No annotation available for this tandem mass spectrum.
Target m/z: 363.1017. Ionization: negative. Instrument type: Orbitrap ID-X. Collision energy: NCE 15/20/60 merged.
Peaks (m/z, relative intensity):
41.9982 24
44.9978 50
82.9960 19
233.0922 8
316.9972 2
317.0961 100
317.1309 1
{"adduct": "[M+HCOO]-", "formula": "C16H18N2O3S", "smiles": "COc1c(C)cccc1C(=O)NCCNC(=O)c1cccs1"}
